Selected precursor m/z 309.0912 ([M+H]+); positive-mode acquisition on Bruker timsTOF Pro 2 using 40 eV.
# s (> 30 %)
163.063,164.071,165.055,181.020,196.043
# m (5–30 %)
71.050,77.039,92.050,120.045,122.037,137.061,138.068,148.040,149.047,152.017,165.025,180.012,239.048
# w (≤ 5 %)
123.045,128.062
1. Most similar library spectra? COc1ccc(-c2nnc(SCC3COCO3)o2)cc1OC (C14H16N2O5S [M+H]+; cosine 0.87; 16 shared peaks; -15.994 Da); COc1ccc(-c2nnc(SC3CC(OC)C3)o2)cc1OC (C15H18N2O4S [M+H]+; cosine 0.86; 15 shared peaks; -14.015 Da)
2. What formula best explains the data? C14H16N2O4S
3. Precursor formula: C14H17N2O4S+
4. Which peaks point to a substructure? 77.039 = phenyl
5. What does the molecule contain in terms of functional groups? methoxy, thioether, benzene ring
6. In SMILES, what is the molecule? COc1ccc(-c2nnc(SC3CCOC3)o2)cc1OC
